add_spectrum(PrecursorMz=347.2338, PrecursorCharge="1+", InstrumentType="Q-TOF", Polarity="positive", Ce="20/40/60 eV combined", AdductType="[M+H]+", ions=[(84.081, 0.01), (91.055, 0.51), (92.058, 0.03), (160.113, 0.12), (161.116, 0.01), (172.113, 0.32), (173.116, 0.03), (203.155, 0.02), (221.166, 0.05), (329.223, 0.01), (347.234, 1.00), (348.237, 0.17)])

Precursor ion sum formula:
C20H31N2O3+
Which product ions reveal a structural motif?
91.055 = benzyl/tropylium
Neutral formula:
C20H30N2O3
What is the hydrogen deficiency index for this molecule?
7
Deduced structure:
CN(CC1(O)CCN(Cc2ccccc2)C1)C(=O)C1(O)CC(C)(C)C1
